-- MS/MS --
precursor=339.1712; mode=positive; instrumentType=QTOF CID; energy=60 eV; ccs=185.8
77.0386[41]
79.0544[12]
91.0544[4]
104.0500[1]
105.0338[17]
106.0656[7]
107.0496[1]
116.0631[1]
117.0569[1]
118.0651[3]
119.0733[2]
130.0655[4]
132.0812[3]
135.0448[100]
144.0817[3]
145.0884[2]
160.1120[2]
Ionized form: [M+H]+
Formulas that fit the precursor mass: C20H22N2O3 (+2.6 ppm), C11H27N6O2PS (-4.3 ppm), C14H23N6O2P (+5.7 ppm), C17H26N2O3S (-7.4 ppm), C20H25ClF2 (+7.8 ppm); 45 CHNOPSFCl formulas within 10 ppm
Composition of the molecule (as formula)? C20H22N2O3
What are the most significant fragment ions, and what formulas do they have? 135.0448 C8H7O2+, 106.0656 C7H8N+, 105.0338 C7H5O+, 79.0544 C6H7+, 77.0386 C6H5+
Which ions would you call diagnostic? 135.0448 = methylenedioxybenzyl or methoxybenzoyl; 91.0544 = benzyl/tropylium; 77.0386 = phenyl
Rings/DBs: 11
Moieties: amide, aniline nitrogen, benzene ring
What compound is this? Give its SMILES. O=C(CN(CC1CC1)c1ccccc1)NCc1ccc2c(c1)OCO2
